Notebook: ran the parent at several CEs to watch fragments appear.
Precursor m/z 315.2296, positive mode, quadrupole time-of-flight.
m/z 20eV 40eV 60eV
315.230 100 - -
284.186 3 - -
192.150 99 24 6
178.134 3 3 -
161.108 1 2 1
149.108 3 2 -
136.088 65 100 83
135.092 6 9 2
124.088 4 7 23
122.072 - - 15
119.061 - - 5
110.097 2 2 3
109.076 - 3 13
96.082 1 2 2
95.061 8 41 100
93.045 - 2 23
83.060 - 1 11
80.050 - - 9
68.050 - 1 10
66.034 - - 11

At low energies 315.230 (C17H27N6+) dominates the spectrum; 95.061 (C5H7N2+) does so at high energies.
Question: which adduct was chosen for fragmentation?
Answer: [M+H]+
Question: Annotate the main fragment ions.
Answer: 192.150 C11H18N3+, 136.088 C7H10N3+, 124.088 C6H10N3+, 122.072 C6H8N3+, 109.076 C6H9N2+, 95.061 C5H7N2+, 93.045 C5H5N2+, 83.060 C4H7N2+
Question: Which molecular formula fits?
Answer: C17H26N6
Question: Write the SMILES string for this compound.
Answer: Cc1cc(N(C)CC2CCCN(C)C2c2cnn(C)c2)ncn1
